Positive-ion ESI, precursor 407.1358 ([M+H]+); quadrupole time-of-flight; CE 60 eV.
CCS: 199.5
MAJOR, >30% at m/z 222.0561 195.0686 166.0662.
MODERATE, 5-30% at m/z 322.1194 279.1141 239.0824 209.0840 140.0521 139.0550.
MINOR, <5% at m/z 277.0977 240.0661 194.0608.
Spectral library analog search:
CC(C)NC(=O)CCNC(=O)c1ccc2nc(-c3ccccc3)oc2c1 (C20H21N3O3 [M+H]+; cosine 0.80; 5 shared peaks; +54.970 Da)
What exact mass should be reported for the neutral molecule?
406.1277
What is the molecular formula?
C21H18N4O5
Write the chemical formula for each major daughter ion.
322.1194 C18H16N3O3+; 279.1141 C17H15N2O2+; 239.0824 C14H11N2O2+; 222.0561 C14H8NO2+; 166.0662 C12H8N+
What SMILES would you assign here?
CN1C(=O)C(=O)N(CCCNC(=O)c2ccc3nc(-c4ccccc4)oc3c2)C1=O
